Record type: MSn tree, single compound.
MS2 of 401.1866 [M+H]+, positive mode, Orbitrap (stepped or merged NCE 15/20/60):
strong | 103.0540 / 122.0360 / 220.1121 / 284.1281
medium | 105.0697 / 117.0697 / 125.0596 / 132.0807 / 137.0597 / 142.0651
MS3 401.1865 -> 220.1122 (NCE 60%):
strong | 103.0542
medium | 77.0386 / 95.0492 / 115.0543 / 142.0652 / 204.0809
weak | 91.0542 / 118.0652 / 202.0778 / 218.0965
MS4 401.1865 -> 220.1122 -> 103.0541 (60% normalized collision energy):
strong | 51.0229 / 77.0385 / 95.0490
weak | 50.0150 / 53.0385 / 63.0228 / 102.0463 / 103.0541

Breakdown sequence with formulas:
C25H25N2O3+ -(C9H11NO3)-> C16H14N+ -(C8H7N)-> C8H7+
Q: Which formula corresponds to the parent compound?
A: C25H24N2O3
Q: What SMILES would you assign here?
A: c1(C(CNC(=O)COc2ccccc2OC)c2c[nH]c3ccccc23)ccccc1
